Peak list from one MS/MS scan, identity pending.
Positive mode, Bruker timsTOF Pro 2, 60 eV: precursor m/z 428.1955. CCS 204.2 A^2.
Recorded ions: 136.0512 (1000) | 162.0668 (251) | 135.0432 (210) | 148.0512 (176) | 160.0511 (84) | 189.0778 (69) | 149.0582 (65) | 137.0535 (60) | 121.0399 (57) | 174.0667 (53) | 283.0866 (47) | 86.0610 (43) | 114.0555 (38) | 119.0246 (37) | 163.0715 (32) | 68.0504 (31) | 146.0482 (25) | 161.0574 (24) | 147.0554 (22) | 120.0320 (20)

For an [M+H]+ ion, the uncharged species has mass 428.1955 - 1.0073 = 427.1882 Da.
Accurate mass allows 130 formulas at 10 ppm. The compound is C18H29N5O5S (-1.7 ppm, 7 rings plus double bonds).
Product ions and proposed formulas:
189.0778 C9H9N4O+, loss of C9H21NO4S
174.0667 C9H8N3O+, loss of C9H22N2O4S
162.0668 C8H8N3O+, loss of C10H22N2O4S
160.0511 C8H6N3O+, loss of C10H24N2O4S
148.0512 C7H6N3O+, loss of C11H24N2O4S
136.0512 C6H6N3O+, loss of C12H24N2O4S
121.0399 C6H5N2O+, loss of C12H25N3O4S
Substructures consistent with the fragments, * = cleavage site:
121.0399 *C(=O)Nc1ccc(*)nc1
Answer: C18H29N5O5S, COCCC1COCCN1C(=O)Nc1ccc(N2CCN(S(C)(=O)=O)CC2)nc1
